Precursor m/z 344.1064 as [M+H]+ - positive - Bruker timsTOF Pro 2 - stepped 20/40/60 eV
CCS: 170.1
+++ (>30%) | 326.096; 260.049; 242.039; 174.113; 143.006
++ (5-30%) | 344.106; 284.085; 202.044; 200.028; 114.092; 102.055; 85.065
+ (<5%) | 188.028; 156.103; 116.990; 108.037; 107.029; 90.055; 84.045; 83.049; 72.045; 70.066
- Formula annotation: C16H19ClFNO4
- For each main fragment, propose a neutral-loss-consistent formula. 326.096 C16H18ClFNO3+, 284.085 C14H16ClFNO2+, 260.049 C11H12ClFNO3+, 242.039 C11H10ClFNO2+, 202.044 C9H10ClFNO+, 174.113 C8H16NO3+, 143.006 C7H5ClF+, 114.092 C6H12NO+
- How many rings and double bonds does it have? 7
- Compound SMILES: O=C(O)CCN(C(=O)Cc1c(F)cccc1Cl)C1CCOCC1
